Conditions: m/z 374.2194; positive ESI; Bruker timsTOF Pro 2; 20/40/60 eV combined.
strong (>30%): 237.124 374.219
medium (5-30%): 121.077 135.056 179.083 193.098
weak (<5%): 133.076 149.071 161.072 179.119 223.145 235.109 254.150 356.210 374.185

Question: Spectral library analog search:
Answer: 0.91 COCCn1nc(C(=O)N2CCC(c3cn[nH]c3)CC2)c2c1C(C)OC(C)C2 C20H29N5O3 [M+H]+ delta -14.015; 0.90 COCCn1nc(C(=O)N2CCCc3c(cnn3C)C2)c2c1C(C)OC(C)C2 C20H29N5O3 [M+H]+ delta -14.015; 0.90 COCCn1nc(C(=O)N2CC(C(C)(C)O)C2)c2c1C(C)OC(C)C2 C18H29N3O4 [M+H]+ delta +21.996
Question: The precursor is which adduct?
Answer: [M+H]+
Question: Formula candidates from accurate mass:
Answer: C19H27N5O3 (+2.0 ppm), C16H34ClF2N3S (-2.4 ppm), C18H32ClN3O3 (-2.9 ppm), C16H33F2NO4S (+6.1 ppm); 43 CHNOPSFCl formulas within 10 ppm
Question: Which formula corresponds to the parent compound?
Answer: C19H27N5O3
Question: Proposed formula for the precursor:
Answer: C19H28N5O3+
Question: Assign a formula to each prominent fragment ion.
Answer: 356.210 C19H26N5O2+, 237.124 C12H17N2O3+, 193.098 C10H13N2O2+, 179.083 C9H11N2O2+, 135.056 C7H7N2O+, 121.077 C7H9N2+
Question: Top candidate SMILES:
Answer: COCCn1nc(C(=O)N2CCCc3n[nH]cc3C2)c2c1C(C)OC(C)C2
